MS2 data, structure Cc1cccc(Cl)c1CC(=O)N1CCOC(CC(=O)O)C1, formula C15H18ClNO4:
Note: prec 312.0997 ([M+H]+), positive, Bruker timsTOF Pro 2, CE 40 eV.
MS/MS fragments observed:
	85.0286  2 C4H5O2+
	86.0607  15 C4H8NO+
	100.0760  3 C5H10NO+
	103.0546  5 C8H7+
	110.0608  3 C6H8NO+
	128.0711  7 C6H10NO2+
	139.0313  100 C8H8Cl+
Ion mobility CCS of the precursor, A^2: 167.8
